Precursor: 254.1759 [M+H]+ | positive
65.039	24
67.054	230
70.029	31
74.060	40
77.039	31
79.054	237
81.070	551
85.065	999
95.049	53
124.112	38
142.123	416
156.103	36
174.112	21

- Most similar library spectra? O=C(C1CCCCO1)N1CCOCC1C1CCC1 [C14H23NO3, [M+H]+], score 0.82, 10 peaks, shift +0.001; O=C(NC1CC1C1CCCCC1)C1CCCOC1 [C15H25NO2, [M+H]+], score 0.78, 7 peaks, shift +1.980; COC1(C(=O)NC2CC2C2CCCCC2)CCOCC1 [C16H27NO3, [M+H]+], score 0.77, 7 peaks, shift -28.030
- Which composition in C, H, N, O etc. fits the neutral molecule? C14H23NO3
- Substructures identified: amide, morpholine
- What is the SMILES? CC1CCC(C(=O)N2CCOC3(CCCC3)C2)O1
- Which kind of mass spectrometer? Bruker timsTOF Pro 2
- Energy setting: 40 eV
- CCS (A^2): 156.0
